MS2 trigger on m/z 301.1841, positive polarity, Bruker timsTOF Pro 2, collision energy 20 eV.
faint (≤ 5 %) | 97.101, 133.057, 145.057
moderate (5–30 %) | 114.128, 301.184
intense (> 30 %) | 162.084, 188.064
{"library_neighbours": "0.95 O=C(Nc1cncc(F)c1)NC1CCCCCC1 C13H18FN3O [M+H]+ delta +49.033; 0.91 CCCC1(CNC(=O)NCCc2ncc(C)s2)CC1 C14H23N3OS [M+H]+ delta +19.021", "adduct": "[M+H]+", "neutral_mass": "300.1762", "formula": "C14H22F2N4O", "fragments": "188.064 C7H8F2N3O+; 162.084 C6H10F2N3+; 114.128 C7H16N+", "rdbe": "5", "smiles": "CC1(CNC(=O)NCCc2nccn2C(F)F)CCCC1"}
